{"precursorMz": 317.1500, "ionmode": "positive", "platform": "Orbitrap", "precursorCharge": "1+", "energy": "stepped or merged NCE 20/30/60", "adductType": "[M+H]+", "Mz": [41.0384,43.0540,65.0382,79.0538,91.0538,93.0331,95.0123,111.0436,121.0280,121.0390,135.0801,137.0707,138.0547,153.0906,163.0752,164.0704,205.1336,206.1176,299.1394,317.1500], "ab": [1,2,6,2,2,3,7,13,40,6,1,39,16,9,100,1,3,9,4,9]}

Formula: C17H20N2O4
Fragments: 206.1176 C12H16NO2+; 163.0752 C10H11O2+; 138.0547 C7H8NO2+; 137.0707 C7H9N2O+; 121.0280 C7H5O2+
Smiles: CCCOc1cccc(C(=O)NCCNC(=O)c2ccco2)c1
